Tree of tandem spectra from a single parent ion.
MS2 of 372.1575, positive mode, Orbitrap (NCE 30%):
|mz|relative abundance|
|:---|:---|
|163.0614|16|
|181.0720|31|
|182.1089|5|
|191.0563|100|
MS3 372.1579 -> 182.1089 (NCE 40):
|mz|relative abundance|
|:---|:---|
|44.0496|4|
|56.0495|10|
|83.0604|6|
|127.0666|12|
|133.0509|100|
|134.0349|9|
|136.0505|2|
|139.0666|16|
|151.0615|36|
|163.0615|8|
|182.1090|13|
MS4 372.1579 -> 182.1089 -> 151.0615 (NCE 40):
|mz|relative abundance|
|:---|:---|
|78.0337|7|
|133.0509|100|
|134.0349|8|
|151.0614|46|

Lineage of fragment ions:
C17H19FN7O2+ -(C8H6N4O2)-> C9H13FN3+
{"adduct": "[M+H]+", "formula": "C17H18FN7O2", "smiles": "Cn1ncc2c(=O)n(CC(=O)N3CCN(c4cncc(F)c4)CC3)cnc21"}
